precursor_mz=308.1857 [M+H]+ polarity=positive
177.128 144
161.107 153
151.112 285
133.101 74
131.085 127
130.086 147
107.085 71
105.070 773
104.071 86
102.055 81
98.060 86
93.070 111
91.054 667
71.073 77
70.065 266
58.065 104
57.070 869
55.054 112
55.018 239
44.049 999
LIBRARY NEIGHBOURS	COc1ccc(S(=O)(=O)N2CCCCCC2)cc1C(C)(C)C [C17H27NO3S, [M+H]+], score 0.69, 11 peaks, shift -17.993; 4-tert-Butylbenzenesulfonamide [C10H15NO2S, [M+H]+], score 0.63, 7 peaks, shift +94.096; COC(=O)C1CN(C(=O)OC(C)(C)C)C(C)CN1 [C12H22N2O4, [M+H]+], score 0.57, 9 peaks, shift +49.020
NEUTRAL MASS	307.1784
FORMULA	C17H25NO4
SMILES	CC(Oc1cccc(C(C)(C)C)c1)C(=O)N(C)CCC(=O)O
INSTRUMENT	Orbitrap ID-X
COLLISION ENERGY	NCE 60
